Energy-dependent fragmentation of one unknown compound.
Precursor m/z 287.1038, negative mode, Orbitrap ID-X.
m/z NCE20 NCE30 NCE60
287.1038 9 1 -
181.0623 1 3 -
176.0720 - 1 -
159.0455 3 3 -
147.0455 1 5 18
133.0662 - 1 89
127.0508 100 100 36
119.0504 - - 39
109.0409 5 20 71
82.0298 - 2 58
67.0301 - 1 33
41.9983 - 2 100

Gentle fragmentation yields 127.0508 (C5H7N2O2-) as the main ion, while stronger fragmentation makes 41.9983 (CNO-) the main ion.
- Determine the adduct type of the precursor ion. [M-H]-
- Based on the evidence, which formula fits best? C15H16N2O4
- Structure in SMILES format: O=C1CCC(NC(=O)C2COc3ccccc3C2)C(=O)N1
